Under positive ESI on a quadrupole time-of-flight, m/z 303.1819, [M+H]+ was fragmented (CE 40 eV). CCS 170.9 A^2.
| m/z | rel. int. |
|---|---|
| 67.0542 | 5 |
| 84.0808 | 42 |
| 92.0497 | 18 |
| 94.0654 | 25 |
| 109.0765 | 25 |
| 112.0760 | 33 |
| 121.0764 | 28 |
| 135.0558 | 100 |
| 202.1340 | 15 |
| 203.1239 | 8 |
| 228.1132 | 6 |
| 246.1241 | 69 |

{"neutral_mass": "302.1743", "precursor_ion": "C16H23N4O2+", "fragments": "246.1241 C13H16N3O2+, 135.0558 C7H7N2O+, 84.0808 C5H10N+", "diagnostic_ions": "84.0808 = tetrahydropyridinium (piperidine type)", "formula": "C16H22N4O2", "rdbe": "8", "groups": "amide, urea, pyridine, piperidine", "smiles": "Cc1ccc(NC(=O)C2CCCN(C(=O)NC3CC3)C2)nc1"}
